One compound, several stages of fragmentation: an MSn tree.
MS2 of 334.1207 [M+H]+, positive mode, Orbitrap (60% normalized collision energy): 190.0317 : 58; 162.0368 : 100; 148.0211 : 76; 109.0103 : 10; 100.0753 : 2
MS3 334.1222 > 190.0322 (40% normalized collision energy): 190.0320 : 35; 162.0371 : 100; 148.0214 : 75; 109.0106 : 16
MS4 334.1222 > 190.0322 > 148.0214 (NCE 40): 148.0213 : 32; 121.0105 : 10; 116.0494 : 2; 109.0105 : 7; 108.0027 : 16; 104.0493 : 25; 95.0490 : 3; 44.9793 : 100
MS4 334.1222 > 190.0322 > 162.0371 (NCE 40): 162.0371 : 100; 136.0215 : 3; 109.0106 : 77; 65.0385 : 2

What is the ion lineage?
C16H20N3O3S+ -(C6H12N2O2)-> C10H8NOS+ -(C2H2O)-> C8H6NS+
C16H20N3O3S+ -(C6H12N2O2)-> C10H8NOS+ -(CO)-> C9H8NS+
Q: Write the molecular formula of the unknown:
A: C16H19N3O3S
Q: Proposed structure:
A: NC(=O)C1(O)CCN(C(=O)CCc2nc3ccccc3s2)CC1
